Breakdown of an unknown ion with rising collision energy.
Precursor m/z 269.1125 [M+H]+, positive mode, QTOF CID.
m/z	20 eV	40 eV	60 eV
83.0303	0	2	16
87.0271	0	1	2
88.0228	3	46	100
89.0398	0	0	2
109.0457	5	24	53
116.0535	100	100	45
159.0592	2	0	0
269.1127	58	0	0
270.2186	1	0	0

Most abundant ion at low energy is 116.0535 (C5H10NS+); at high energy it is 88.0228 (C3H6NS+).
fragments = 116.0535 C5H10NS+; 109.0457 C7H6F+; 88.0228 C3H6NS+
formula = C13H17FN2OS
name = N-[(4-fluorophenyl)methyl]-2-(thiomorpholin-4-yl)acetamide
smiles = O=C(CN1CCSCC1)NCc1ccc(F)cc1
